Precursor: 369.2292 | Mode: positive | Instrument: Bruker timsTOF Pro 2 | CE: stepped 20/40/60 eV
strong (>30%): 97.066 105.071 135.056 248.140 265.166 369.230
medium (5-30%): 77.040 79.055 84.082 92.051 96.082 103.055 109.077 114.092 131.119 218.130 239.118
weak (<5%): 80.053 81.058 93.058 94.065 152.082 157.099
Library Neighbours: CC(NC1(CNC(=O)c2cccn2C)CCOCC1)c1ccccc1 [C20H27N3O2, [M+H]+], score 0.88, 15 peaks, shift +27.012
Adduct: [M+H]+
Candidate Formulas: C21H28N4O2 (+1.9 ppm), C16H28F4N4O (+5.4 ppm), C14H25FN10O (+6.1 ppm), C15H33ClN4O4 (+7.8 ppm), C14H33N4O5P (+8.3 ppm); 41 CHNOPSFCl formulas within 10 ppm
Formula: C21H28N4O2
Fragments: 265.166 C13H21N4O2+, 248.140 C13H18N3O2+, 135.056 C7H7N2O+, 131.119 C6H15N2O+, 114.092 C6H12NO+, 109.077 C6H9N2+, 105.071 C8H9+, 97.066 C6H9O+
Smiles: CC(NC1(CNC(=O)NCc2cccnc2)CCOCC1)c1ccccc1
